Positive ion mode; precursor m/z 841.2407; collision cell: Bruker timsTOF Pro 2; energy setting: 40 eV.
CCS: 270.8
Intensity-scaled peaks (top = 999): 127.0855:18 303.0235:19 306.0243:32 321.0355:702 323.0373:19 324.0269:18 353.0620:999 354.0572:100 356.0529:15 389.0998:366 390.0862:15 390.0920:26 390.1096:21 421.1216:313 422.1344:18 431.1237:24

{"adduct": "[2M+H]+", "neutral_mass": "420.1155", "formula": "C20H21FN2O5S", "groups": "ester; amide; methoxy; sulfonamide; benzene ring; aryl fluoride", "smiles": "C1CCCC1NS(=O)(=O)c1cccc(C(=O)Nc2ccc(F)c(C(=O)OC)c2)c1"}
